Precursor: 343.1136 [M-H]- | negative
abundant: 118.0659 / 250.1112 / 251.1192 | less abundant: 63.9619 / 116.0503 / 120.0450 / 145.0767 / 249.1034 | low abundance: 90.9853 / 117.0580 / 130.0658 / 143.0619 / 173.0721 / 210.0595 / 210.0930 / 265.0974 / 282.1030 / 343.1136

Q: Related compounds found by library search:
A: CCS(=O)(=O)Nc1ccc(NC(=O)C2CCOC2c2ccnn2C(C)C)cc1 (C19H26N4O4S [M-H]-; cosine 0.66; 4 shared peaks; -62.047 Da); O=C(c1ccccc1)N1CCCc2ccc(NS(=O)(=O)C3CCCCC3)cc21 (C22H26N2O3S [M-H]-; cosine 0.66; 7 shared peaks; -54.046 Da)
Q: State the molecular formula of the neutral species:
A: C18H20N2O3S
Q: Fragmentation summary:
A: 251.1192 C16H15N2O-, 250.1112 C16H14N2O-, 249.1034 C16H13N2O-, 145.0767 C9H9N2-, 120.0450 C7H6NO-, 118.0659 C8H8N-, 116.0503 C8H6N-, 63.9619 O2S-
Q: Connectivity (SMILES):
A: CCS(=O)(=O)Nc1ccc2c(c1)CN(C(=O)c1ccccc1)CC2
Q: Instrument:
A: Orbitrap ID-X
Q: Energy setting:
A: NCE 60%
